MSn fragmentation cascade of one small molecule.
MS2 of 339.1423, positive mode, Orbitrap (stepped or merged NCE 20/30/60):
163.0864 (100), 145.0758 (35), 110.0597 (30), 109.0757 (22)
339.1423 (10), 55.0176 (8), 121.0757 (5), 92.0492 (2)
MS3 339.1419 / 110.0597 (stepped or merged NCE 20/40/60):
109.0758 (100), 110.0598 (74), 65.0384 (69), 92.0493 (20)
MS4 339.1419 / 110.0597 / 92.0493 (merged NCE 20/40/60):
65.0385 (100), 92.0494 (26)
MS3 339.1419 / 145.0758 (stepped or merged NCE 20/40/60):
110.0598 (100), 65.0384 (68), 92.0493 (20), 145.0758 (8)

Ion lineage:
C16H18F3N4O+, minus C7H9F3N2O gives C9H9N2+
adduct	[M+H]+
formula	C16H17F3N4O
smiles	Cc1ccnc(NC(=O)CCn2nc(C(F)(F)F)cc2C2CC2)c1
